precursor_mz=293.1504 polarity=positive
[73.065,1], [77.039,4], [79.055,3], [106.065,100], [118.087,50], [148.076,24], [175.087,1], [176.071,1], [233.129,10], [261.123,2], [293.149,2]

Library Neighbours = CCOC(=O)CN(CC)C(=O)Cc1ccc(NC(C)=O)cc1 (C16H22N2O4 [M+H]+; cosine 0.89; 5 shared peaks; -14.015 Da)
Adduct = [M+H]+
Formula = C15H20N2O4
Fragments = 148.076 C9H10NO+; 118.087 C5H12NO2+; 106.065 C7H8N+
Diagnostic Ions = 77.039 = phenyl
Groups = ester, amide, methoxy, benzene ring
Smiles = COC(=O)C(C)(C)NC(=O)Cc1ccc(NC(C)=O)cc1
Instrument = Bruker timsTOF Pro 2
Collision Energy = stepped 20/40/60 eV
Ccs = 170.3
